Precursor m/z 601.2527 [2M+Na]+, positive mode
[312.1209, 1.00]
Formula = C16H19NO4
Fragments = 312.1209 C16H19NNaO4+
Instrument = Bruker timsTOF Pro 2
Collision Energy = 20 eV
Ccs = 231.3
